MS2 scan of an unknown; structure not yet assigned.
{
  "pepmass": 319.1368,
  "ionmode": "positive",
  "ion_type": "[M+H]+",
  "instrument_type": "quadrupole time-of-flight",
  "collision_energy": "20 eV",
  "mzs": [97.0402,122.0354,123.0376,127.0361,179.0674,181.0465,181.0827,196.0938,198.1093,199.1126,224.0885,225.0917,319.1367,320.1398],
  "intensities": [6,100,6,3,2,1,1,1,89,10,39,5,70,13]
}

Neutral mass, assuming [M+H]+: 319.1368 - 1.0073 = 318.1295 Da.
10 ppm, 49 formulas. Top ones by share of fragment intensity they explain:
C16H16F2N4O +1.0 ppm, 95%
C13H17F3N4O2 -2.6 ppm, 95%
C11H19FN6O2S +6.6 ppm, 93%
C9H19N8O3P -7.1 ppm, 93%
C16H16F2N4O and C13H17F3N4O2 tie on the fragments. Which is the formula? C16H16F2N4O (+1.0 ppm, RDBE 10).
Explained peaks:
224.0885 C12H12F2NO+, loss of C4H5N3
198.1093 C11H14F2N+, loss of C5H3N3O
122.0354 C5H4N3O+, loss of C11H13F2N
97.0402 C4H5N2O+, loss of C12H12F2N2
Likely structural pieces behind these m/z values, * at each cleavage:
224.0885 *C(=O)N1CCCC(c2ccc(F)c(F)c2)C1
198.1093 *N1CCCC(c2ccc(F)c(F)c2)C1
122.0354 *C(=O)Nc1ccnnc1
Note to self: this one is O=C(Nc1ccnnc1)N1CCCC(c2ccc(F)c(F)c2)C1, C16H16F2N4O.
